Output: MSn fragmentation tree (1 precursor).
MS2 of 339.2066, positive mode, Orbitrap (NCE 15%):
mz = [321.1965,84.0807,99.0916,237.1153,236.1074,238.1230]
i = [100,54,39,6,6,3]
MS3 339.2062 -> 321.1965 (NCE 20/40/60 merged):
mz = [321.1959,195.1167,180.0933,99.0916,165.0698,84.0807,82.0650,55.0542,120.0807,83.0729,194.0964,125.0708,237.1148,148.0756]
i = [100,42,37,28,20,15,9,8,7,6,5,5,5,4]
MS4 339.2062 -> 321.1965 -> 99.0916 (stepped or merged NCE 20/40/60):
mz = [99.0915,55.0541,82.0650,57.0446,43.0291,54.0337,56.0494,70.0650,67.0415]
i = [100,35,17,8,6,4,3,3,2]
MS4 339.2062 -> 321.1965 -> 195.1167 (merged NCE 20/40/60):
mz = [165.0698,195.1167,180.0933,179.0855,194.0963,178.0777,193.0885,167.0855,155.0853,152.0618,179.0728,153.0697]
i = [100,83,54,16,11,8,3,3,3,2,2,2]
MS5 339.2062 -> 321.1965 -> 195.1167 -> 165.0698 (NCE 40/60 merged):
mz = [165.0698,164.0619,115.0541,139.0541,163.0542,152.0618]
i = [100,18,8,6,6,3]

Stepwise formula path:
C21H27N2O2+ -(H2O)-> C21H25N2O+ -(C16H14O)-> C5H11N2+
C21H27N2O2+ -(H2O)-> C21H25N2O+ -(C6H10N2O)-> C15H15+ -(C2H6)-> C13H9+
Adduct	[M+H]+
Formula	C21H26N2O2
Name	2-hydroxy-2,2-bis(3-methylphenyl)-N-(1-piperidinyl)acetamide
Smiles	Cc1cccc(C(O)(C(=O)NN2CCCCC2)c2cccc(C)c2)c1
